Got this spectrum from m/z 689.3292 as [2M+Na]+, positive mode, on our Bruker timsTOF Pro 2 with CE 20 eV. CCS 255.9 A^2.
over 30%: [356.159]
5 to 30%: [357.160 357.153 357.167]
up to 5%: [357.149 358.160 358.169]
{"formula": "C17H23N3O4", "precursor_ion": "C34H46N6NaO8+"}
